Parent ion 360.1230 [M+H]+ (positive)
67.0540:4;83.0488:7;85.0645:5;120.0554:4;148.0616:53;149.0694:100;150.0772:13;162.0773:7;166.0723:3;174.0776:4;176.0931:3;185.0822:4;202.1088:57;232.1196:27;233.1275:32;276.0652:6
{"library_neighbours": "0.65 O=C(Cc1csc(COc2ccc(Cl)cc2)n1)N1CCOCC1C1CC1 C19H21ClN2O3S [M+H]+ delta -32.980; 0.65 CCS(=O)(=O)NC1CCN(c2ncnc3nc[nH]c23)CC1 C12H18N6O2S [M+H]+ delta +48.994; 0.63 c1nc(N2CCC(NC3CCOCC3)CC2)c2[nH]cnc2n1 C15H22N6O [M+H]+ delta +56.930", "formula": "C17H18ClN5O2", "fragments": "202.1088 C10H12N5+, 149.0694 C6H7N5+, 148.0616 C6H6N5+", "class": "Pyrazolo3,4-dpyrimidines", "smiles": "Nc1ncnc2c1c(COc1cccc(Cl)c1)nn2C1CCOCC1", "instrument": "Orbitrap ID-X", "collision_energy": "45% (normalized)"}
